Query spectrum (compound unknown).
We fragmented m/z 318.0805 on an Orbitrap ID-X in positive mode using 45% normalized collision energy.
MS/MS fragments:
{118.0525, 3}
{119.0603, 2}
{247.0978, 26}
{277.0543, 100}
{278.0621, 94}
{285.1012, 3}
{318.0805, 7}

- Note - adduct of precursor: [M+H]+
- Enter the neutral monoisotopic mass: 317.0735
- Ion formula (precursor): C17H12N5S+
- Major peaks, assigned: 278.0621 C15H10N4S+, 277.0543 C15H9N4S+, 247.0978 C15H11N4+
- Fragment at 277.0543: C15H9N4S+
- Lost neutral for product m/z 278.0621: C2H2N
- Neutral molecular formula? C17H11N5S
- What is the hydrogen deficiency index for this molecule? 15
- Notes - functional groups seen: nitrile; thioether; benzene ring; pyrimidine
- Putative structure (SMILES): N#CCSc1nc2ccccc2c2nc(-c3ccccc3)nn12
